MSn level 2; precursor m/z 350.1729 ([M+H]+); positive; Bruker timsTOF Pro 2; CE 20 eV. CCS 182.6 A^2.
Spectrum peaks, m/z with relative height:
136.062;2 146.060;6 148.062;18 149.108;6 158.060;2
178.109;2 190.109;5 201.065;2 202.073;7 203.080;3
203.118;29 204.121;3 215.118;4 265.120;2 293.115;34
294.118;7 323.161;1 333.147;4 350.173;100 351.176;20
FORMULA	C18H19N7O
RDBE	13
SMILES	O=C1CC(CNc2nccn3cnnc23)C(c2cccnc2)N1C1CC1
